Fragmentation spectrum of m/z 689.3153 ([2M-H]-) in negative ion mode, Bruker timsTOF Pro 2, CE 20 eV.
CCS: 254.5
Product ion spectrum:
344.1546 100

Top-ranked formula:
C16H27NO5S
Equivalents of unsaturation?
4
